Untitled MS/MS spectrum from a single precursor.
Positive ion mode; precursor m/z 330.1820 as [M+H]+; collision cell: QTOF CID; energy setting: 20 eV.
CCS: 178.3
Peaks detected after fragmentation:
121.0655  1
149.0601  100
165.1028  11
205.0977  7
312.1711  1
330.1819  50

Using [M+H]+, the arithmetic 330.1820 - 1.0073 gives 329.1747 Da for M.
10 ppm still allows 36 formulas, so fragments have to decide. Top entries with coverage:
C11H23N9OS +0.3 ppm, 100%
C15H24FN3O4 -1.1 ppm, 100%
C18H23N3O3 +2.4 ppm, 100%
Tied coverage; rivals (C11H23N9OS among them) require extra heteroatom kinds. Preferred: C18H23N3O3, +2.4 ppm, RDBE 9.
The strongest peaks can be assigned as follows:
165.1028 C9H13N2O+, loss of C9H11NO2
149.0601 C9H9O2+, loss of C9H15N3O
Product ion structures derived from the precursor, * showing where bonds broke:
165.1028 *C1CCC(Cc2nnc(C)o2)C1
149.0601 *C(=O)c1ccc(C)c(OC)c1
Pretty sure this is COc1cc(C(=O)NC2CCC(Cc3nnc(C)o3)C2)ccc1C - formula checks out as C18H23N3O3.
